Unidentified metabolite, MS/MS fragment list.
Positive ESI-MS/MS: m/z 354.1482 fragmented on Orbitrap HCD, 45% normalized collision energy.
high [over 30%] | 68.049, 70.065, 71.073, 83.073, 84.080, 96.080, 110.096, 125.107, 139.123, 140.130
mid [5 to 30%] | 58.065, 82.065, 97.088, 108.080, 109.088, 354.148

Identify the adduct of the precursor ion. [M+H]+. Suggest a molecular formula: C16H23N3O4S. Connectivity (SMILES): Cc1cc([N+](=O)[O-])c(C)c(S(=O)(=O)N(C)C2CN3CCC2CC3)c1.
